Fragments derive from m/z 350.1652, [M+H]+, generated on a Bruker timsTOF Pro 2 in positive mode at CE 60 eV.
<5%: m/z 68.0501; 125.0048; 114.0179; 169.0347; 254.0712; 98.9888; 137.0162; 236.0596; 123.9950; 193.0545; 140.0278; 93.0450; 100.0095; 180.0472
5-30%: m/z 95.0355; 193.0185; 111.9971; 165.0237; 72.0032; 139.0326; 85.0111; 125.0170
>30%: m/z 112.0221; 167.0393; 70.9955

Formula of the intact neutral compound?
C16H23N5O2S
Can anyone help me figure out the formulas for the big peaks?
193.0185 C7H5N4OS+, 167.0393 C6H7N4S+, 165.0237 C6H5N4S+, 139.0326 C6H7N2S+, 125.0170 C5H5N2S+
Which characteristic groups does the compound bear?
amide; thiazole
Candidate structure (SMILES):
Cc1nc(-c2nnc[nH]2)sc1C(=O)NCCOC1CCCCC1C
